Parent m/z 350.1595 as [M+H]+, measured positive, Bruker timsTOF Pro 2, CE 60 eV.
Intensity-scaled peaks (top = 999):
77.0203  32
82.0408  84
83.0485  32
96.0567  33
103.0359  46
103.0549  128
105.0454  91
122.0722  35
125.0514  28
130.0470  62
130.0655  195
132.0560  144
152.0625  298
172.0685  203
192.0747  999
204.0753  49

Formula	C17H18F3N5
Smiles	FC(F)(F)C1CCc2nnc(CNC(C)c3ccc(C#N)cc3)n2C1
